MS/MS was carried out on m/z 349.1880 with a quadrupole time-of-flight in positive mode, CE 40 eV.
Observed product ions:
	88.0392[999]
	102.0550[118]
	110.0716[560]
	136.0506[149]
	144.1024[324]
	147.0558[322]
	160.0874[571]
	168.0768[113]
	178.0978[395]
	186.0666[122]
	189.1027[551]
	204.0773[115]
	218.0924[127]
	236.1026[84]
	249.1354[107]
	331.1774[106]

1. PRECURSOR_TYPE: [M+H]+
2. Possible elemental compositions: C17H24N4O4 (+2.8 ppm), C15H29FN4S2 (-3.0 ppm), C15H21FN8O (-4.3 ppm), C17H24F4N2O (-5.0 ppm), C13H28F3N2O3P (+5.1 ppm); 39 CHNOPSFCl formulas within 10 ppm
3. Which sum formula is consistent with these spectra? C17H24N4O4
4. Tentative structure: COC(=O)NC(CC(C)C)C(=O)Nc1ccc(NC(=O)C2CC2)nc1
5. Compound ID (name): methyl N-{1-[(6-cyclopropaneamidopyridin-3-yl)carbamoyl]-3-methylbutyl}carbamate
